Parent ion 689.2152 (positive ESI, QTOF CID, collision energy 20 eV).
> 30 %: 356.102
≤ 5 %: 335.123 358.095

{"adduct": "[2M+Na]+", "formula": "C14H18F3N3OS"}
